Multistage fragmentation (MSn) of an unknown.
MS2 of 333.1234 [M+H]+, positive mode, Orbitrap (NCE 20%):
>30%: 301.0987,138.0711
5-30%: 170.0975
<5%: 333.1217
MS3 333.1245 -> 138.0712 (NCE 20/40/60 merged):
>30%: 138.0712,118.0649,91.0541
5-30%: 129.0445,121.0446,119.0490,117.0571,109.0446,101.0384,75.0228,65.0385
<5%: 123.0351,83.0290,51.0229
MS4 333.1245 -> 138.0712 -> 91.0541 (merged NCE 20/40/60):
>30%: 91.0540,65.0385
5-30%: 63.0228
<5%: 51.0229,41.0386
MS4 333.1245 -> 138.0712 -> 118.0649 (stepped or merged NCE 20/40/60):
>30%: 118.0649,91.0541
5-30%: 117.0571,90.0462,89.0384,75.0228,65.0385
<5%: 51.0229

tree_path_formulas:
C17H18FN2O4+ -(C9H9NO4)-> C8H9FN+ -(CH2FN)-> C7H7+
C17H18FN2O4+ -(C9H9NO4)-> C8H9FN+ -(FH)-> C8H8N+
{"formula": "C17H17FN2O4", "smiles": "COC(CNC(=O)Nc1ccc2c(c1)OCO2)c1cccc(F)c1"}
